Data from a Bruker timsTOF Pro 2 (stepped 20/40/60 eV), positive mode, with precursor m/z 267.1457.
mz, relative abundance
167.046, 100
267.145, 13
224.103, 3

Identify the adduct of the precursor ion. [M+H]+. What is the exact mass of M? 266.1379. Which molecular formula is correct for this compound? C12H18N4O3. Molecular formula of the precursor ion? C12H19N4O3+. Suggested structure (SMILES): COc1ncnc(OC)c1C(=O)N1CCCNCC1.
